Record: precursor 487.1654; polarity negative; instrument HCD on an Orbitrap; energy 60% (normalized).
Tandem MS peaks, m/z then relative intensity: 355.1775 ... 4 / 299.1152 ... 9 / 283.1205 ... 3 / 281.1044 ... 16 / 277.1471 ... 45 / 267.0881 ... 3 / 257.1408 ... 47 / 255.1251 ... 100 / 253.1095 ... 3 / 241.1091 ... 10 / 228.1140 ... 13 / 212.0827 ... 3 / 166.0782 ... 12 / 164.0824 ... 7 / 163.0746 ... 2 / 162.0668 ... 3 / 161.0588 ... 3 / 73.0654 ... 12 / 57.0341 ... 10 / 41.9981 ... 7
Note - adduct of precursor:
[M+HCOO]-
Identify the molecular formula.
C19H27FN4O5S
Main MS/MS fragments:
277.1471 C14H18FN4O-; 257.1408 C14H17N4O-; 255.1251 C14H15N4O-
In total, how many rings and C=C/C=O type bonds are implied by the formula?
8
Q: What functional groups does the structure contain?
amide, aniline nitrogen, sulfonamide, carbamate, benzene ring, piperidine, aryl fluoride
Output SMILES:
CN1c2cc(F)c(NC(=O)C3CCCN(C(=O)OC(C)(C)C)C3)cc2N(C)S1(=O)=O
